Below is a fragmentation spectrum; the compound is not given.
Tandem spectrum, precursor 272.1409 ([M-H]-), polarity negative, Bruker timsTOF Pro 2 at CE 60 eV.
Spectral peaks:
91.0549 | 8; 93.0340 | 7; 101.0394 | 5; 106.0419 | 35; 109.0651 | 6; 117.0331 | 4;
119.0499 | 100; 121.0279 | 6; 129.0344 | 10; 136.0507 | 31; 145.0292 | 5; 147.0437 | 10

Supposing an [M-H]- ion, M works out to 272.1409 + 1.0073 = 273.1482 Da.
Searched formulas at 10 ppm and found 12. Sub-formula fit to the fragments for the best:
C8H19N9S -0.9 ppm, 91%
C15H19N3O2 +1.6 ppm, 100%
C10H20ClN7 +4.8 ppm, 96%
C8H16FN9O +7.3 ppm, 100%
Result: C15H19N3O2 (+1.6 ppm, RDBE 8). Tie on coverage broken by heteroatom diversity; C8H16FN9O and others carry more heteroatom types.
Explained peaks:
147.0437 C9H7O2-, loss of C6H11N3
136.0507 C6H6N3O-, loss of C9H12O
129.0344 C9H5O-, loss of C6H13N3O
119.0499 C8H7O-, loss of C7H11N3O
109.0651 C7H9O-, loss of C8H9N3O
106.0419 C5H4N3-, loss of C10H14O2
101.0394 C8H5-, loss of C7H13N3O2
93.0340 C6H5O-, loss of C9H13N3O
91.0549 C7H7-, loss of C8H11N3O2
Give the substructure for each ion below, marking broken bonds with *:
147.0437 *C(=O)CCc1cccc(O)c1
129.0344 *C(=O)CCc1cccc(*)c1
119.0499 *CCc1cccc(O)c1
109.0651 *Cc1cccc(O)c1
Annotated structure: N-(5-ethyl-1-methyl-1H-pyrazol-4-yl)-3-(3-hydroxyphenyl)propanamide (C15H19N3O2), CCc1c(NC(=O)CCc2cccc(O)c2)cnn1C
